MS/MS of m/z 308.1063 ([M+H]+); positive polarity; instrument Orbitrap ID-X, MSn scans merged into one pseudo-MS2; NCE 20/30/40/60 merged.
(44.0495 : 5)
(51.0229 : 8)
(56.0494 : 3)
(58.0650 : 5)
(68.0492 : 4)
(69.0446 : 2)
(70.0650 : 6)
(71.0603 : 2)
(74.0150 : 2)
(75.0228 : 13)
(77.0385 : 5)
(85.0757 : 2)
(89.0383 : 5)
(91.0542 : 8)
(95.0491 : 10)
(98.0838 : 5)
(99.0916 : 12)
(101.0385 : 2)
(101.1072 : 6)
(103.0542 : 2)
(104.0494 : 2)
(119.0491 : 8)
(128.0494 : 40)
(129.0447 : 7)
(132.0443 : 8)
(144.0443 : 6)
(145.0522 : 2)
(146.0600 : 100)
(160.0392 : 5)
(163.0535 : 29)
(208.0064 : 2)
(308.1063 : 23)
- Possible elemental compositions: C14H17N3O3S (-0.1 ppm), C12H19F2N3S2 (+0.6 ppm), C10H21F3NO2PS (+2.4 ppm); 25 CHNOPSFCl formulas within 5 ppm
- What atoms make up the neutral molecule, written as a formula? C14H17N3O3S
- Determine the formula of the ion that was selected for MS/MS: C14H18N3O3S+
- Which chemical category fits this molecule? Organoheterocyclic compounds > Isoquinolines and derivatives > Isoquinolones and derivatives
- Enter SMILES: O=c1[nH]ccc2c(S(=O)(=O)N3CCCNCC3)cccc12
- Identity: Hydroxyfasudil
